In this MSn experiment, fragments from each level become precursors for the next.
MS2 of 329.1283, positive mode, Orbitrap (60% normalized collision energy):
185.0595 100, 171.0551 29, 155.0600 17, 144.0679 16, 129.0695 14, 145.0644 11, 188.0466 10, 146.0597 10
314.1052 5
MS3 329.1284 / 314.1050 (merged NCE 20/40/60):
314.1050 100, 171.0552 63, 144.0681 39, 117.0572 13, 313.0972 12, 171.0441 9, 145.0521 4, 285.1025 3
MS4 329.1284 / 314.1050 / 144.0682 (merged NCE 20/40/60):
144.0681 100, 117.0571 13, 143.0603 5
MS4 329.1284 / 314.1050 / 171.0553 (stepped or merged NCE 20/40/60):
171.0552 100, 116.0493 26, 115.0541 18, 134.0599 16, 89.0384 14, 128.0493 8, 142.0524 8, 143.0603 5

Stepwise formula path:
C21H17N2O2+, minus CH3 gives C20H14N2O2+, minus C11H6O2 gives C9H8N2+
C21H17N2O2+, minus CH3 gives C20H14N2O2+, minus C10H7O gives C10H7N2O+
adduct: [M+H]+
formula: C21H16N2O2
smiles: COc1cc2ccccc2cc1C(=O)Nc1cccc2ncccc12
